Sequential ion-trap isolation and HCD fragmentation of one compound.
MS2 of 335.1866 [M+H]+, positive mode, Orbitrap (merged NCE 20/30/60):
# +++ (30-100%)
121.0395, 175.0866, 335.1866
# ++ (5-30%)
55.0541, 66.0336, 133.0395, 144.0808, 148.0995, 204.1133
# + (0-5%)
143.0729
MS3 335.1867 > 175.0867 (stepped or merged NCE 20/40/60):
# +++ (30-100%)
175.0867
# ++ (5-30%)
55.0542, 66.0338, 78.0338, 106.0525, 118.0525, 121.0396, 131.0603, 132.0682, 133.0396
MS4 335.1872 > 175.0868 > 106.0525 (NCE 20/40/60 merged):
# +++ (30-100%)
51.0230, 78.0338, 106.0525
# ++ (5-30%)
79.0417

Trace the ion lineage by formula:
C20H23N4O+ -(C10H12N2)-> C10H11N2O+ -(C4H5O)-> C6H6N2+
FORMULA: C20H22N4O
NAME: 6-[(cyclopropylmethyl)amino]-N-[2-(1H-indol-3-yl)ethyl]pyridine-3-carboxamide
SMILES: O=C(NCCc1c[nH]c2ccccc12)c1ccc(NCC2CC2)nc1
